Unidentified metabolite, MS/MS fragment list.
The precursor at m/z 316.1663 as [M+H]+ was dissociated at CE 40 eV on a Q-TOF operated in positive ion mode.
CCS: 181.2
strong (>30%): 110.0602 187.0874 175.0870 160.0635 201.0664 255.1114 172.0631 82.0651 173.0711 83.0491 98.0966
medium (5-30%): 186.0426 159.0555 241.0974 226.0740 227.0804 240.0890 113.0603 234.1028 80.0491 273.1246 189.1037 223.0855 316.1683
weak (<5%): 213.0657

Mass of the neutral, [M+H]+ basis: 316.1663 - 1.0073 = 315.1590 Da
Of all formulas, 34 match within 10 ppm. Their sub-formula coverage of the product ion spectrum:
C17H21N3O3 +2.3 ppm, 98%
C15H26NO4P -2.9 ppm, 86%
C16H26ClNO3 -3.5 ppm, 83%
C10H18FN9O2 +7.2 ppm, 90%
We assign C17H21N3O3, which fits the MS/MS peaks best (+2.3 ppm; RDBE = 9).
Sub-formulas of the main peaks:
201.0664 C11H9N2O2+, loss of C6H13NO
187.0874 C11H11N2O+, loss of C6H11NO2
175.0870 C10H11N2O+, loss of C7H11NO2
160.0635 C9H8N2O+, loss of C8H14NO2
110.0602 C6H8NO+, loss of C11H14N2O2
Substructures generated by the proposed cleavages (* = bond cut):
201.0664 *C(=O)Nc1ccc(OC)c2ncccc12
175.0870 *Nc1ccc(OC)c2ncccc12
160.0635 *Nc1ccc(O*)c2ncccc12
110.0602 *CC1(C(*)=O)CCNC1
The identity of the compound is C(=O)(Nc1ccc(OC)c2ncccc12)C1(COC)CCNC1, formula C17H21N3O3.
